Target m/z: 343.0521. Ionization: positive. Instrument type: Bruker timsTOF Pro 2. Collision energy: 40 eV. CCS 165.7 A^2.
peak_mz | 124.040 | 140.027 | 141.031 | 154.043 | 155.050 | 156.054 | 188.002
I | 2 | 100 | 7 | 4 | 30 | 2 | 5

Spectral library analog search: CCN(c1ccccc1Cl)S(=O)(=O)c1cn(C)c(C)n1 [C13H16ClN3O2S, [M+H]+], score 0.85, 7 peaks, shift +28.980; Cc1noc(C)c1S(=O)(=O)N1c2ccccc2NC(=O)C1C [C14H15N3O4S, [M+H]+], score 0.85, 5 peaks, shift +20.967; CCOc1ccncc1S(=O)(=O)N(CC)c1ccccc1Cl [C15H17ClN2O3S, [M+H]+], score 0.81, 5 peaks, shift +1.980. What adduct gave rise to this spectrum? [M+H]+. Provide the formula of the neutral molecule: C14H15ClN2O4S. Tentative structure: CCN(c1ccccc1Cl)S(=O)(=O)c1cc(C(=O)O)n(C)c1.
